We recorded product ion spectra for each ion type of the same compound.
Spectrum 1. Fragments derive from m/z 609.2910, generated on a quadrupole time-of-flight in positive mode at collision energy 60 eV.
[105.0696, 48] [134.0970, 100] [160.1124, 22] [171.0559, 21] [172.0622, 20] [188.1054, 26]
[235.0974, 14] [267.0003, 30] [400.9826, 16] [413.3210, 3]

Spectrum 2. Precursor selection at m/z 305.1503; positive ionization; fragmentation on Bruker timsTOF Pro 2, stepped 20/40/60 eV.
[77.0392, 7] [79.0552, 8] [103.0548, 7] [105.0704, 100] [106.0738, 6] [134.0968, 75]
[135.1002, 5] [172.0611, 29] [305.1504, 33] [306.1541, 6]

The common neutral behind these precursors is 304.1419 from 609.2910 as [2M+H]+; 304.1430 from 305.1503 as [M+H]+.
Q: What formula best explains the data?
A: C16H20N2O4
Q: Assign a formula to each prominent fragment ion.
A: from the [M+H]+ precursor, 172.0611 C7H10NO4+, 134.0968 C9H12N+, 105.0704 C8H9+, 103.0548 C8H7+, 79.0552 C6H7+
Q: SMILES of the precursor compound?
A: CN(CC(=O)O)C(=O)C1CC(=O)N(CCc2ccccc2)C1
